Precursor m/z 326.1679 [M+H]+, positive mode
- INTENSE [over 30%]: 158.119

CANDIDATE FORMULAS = C9H21F2N9S (-0.8 ppm), C16H21F2N3O2 (+1.4 ppm), C13H28ClN3O2S (+4.8 ppm), C11H21F6N3O (+5.4 ppm); 30 CHNOPSFCl formulas within 10 ppm
FORMULA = C16H21F2N3O2
SMILES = COCC1CC(O)CN1C(C)c1nc2ccccc2n1C(F)F
NAME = rac-(3R,5R)-1-{1-[1-(difluoromethyl)-1H-1,3-benzodiazol-2-yl]ethyl}-5-(methoxymethyl)pyrrolidin-3-ol
INSTRUMENT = Bruker timsTOF Pro 2
COLLISION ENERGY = 20 eV
CCS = 170.6
